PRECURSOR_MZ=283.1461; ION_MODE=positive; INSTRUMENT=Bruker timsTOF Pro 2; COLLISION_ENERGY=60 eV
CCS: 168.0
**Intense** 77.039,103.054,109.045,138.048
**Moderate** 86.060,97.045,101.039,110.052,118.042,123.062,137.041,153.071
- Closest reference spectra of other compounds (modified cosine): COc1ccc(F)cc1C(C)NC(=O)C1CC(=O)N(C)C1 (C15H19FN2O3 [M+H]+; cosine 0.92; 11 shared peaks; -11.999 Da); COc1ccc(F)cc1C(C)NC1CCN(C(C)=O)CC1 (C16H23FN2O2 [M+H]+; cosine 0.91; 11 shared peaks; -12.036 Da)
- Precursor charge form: [M+H]+
- Assigned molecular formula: C14H19FN2O3
- Neutral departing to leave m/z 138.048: C6H13N2O2
- Diagnostic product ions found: 109.045 = fluorobenzyl
- Name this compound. N-[1-(5-fluoro-2-methoxyphenyl)ethyl]-4-hydroxypyrrolidine-2-carboxamide
- Proposed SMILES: COc1ccc(F)cc1C(C)NC(=O)C1CC(O)CN1
